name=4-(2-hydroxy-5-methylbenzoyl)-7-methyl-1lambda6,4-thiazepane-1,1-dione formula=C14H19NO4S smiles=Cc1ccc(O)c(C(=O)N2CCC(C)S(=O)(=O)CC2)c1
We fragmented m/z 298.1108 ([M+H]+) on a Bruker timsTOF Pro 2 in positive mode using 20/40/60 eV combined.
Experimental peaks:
77.0388	17	C6H5+
79.0550	4	C6H7+
107.0504	11	C7H7O+
135.0443	100	C8H7O2+
164.0745	18	C6H14NO2S+
298.1111	3	C14H20NO4S+
Collision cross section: 236.4
